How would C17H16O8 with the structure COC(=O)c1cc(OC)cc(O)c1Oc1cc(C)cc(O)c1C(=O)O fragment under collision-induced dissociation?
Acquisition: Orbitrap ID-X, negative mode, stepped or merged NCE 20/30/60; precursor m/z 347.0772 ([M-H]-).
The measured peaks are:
95.0139:28 123.0089:54[C6H3O3-] 149.0244:80[C8H5O3-] 153.0193:414[C7H5O4-] 157.0659:74 165.9908:29 181.0142:460[C8H5O5-] 182.0220:59[C8H6O5-] 185.0607:73 201.0554:58 211.0397:36[C13H7O3-] 214.0267:32 271.0601:70[C15H11O5-] 288.0626:999[C15H12O6-] 303.0858:856[C16H15O6-] 347.0751:221
